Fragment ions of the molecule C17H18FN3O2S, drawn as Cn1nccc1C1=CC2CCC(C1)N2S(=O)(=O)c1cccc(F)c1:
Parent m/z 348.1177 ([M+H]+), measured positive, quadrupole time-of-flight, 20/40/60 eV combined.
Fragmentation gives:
strong (>30%): 348.120 [C17H19FN3O2S+]
medium (5-30%): 174.104 160.088 147.093 162.116 [C10H14N2+]
weak (<5%): 173.107 [C11H13N2+] 134.087 133.077 146.086 189.127 131.065
